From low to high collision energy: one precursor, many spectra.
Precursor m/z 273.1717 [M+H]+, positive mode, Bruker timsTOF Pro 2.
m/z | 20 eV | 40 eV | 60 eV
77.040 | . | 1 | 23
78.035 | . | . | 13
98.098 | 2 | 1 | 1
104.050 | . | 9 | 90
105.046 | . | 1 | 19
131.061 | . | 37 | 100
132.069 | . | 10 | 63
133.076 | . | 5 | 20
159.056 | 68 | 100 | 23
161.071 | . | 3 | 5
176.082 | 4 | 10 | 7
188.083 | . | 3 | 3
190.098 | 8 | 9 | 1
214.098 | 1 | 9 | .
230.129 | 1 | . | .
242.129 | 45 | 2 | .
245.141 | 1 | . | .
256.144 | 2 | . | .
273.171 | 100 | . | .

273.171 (C15H21N4O+) rules the low-energy spectrum, and 131.061 (C8H7N2+) rules the high-energy one.
fragments: 242.129 C14H16N3O+; 159.056 C9H7N2O+; 133.076 C8H9N2+; 132.069 C8H8N2+; 131.061 C8H7N2+; 105.046 C6H5N2+; 104.050 C7H6N+; 78.035 C5H4N+
formula: C15H20N4O
smiles: Cc1cn2ccc(C(=O)N(C)C3(CN)CCC3)cc2n1
name: N-[1-(aminomethyl)cyclobutyl]-N,2-dimethylimidazo[1,2-a]pyridine-7-carboxamide
